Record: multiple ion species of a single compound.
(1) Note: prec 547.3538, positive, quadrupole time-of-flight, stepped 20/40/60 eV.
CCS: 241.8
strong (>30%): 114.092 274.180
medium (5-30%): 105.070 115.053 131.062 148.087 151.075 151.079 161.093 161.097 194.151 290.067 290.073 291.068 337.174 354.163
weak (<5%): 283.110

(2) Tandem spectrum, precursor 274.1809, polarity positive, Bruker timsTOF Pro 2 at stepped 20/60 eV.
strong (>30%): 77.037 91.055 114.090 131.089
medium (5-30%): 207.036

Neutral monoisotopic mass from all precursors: 273.1733 from 547.3538 as [2M+H]+; 273.1736 from 274.1809 as [M+H]+.
1. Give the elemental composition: C17H23NO2
2. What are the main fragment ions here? from the [M+H]+ precursor, 114.090 C6H12NO+, 91.055 C7H7+, 77.037 C6H5+
3. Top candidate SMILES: CC1(C)CC1C(=O)NC1(c2ccccc2)CCOCC1
4. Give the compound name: 2,2-dimethyl-N-(4-phenyloxan-4-yl)cyclopropane-1-carboxamide
